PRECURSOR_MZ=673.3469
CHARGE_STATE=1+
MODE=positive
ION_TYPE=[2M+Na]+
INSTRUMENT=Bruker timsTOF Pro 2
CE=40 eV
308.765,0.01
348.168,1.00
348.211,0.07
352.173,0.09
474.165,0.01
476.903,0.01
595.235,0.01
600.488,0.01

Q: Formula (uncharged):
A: C19H23N3O2
